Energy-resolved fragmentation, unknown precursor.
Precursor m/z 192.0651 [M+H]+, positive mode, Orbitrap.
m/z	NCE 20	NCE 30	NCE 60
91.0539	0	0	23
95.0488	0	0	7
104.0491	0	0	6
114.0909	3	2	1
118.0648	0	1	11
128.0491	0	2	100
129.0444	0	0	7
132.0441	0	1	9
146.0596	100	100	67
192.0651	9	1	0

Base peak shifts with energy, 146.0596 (C9H8NO+) first, then 128.0491 (C9H6N+) at the top of the ramp.
1. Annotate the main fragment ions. 146.0596 C9H8NO+; 128.0491 C9H6N+; 118.0648 C8H8N+; 91.0539 C7H7+
2. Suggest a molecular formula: C10H9NO3
3. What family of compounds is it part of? Organoheterocyclic compounds > Quinolines and derivatives
4. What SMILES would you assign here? c1ccc2c(c1)C(C(=O)O)CC(=O)N2
